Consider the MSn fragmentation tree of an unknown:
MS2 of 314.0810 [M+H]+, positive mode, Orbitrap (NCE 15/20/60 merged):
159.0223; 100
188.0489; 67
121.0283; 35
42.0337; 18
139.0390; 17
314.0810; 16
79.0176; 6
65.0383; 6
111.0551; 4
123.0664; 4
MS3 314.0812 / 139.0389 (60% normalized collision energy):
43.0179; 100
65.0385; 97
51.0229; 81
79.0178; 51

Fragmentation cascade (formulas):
C12H16N3O5S+, minus C5H9N3O2S gives C7H7O3+
Give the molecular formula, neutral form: C12H15N3O5S
SMILES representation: Cc1n[nH]c(C)c1S(=O)(=O)NCc1cc(C(=O)O)c(C)o1
